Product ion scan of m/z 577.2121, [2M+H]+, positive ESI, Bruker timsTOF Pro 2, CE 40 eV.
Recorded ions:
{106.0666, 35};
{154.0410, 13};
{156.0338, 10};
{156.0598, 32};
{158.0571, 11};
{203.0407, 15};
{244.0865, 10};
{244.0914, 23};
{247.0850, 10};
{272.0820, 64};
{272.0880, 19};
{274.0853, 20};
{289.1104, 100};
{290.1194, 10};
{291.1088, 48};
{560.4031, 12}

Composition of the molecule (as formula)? C16H17ClN2O. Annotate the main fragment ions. 289.1104 C16H18ClN2O+; 154.0410 C8H9ClN+; 106.0666 C7H8N+. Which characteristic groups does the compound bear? amide; primary amine; benzene ring; aryl chloride. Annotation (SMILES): CN(Cc1ccccc1Cl)C(=O)C(N)c1ccccc1. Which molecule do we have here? 2-amino-N-[(2-chlorophenyl)methyl]-N-methyl-2-phenylacetamide.
